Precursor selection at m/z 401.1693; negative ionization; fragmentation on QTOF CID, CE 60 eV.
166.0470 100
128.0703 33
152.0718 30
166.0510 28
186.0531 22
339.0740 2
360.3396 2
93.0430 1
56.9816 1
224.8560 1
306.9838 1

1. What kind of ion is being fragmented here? [M+HCOO]-
2. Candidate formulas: C18H23F3N2O2 (-0.2 ppm), C21H22F2N2O (+3.0 ppm), C20H24N2O4 (-7.0 ppm), C14H19F3N8 (+7.4 ppm); 56 CHNOPSFCl formulas within 10 ppm
3. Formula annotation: C18H23F3N2O2
4. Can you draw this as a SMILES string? C(c1ccc(C(F)(F)F)cc1)N1CCC(NC(=O)C2CCOCC2)C1
